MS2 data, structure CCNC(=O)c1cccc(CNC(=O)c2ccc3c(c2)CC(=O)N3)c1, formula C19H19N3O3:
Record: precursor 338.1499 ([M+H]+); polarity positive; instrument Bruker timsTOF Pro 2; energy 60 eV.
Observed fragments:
mass/charge: 77.039 78.035 89.039 91.055 104.050 106.065 118.041 119.049 132.045 134.060 160.040 162.094 192.083
relative abundance: 5 3 2 92 29 2 2 42 73 2 100 2 5
Ion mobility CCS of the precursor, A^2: 191.2
